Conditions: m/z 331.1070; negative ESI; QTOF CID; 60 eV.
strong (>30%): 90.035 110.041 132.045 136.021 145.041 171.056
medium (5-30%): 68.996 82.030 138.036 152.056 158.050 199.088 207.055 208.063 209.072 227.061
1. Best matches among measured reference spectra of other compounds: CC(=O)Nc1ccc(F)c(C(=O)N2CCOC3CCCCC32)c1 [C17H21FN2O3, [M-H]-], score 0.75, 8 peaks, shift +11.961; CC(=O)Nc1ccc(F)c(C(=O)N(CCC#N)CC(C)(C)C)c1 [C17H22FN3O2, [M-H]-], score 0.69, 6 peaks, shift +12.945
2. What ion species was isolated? [M-H]-
3. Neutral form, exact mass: 332.1148
4. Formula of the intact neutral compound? C15H16F4N2O2
5. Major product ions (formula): 199.088 C12H11N2O-, 171.056 C10H7N2O-, 138.036 C7H5FNO-, 132.045 C8H6NO-, 110.041 C6H5FN-, 90.035 C6H4N-, 82.030 C4H4NO-, 68.996 CF3-
6. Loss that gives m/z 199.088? C3H4F4O
7. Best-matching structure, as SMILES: CC(=O)Nc1ccc(F)c(C(=O)N2CCCC(C(F)(F)F)C2)c1
8. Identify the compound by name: N-{4-fluoro-3-[3-(trifluoromethyl)piperidine-1-carbonyl]phenyl}acetamide
